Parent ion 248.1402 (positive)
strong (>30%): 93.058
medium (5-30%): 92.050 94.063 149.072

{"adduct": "[M+H]+", "formula": "C13H17N3O2", "fragments": "149.072 C8H9N2O+; 93.058 C6H7N+; 92.050 C6H6N+", "smiles": "Cc1cc(C(=O)NCC(=O)N2CCCC2)ccn1", "instrument": "Bruker timsTOF Pro 2", "collision_energy": "60 eV", "ccs": "165.5"}
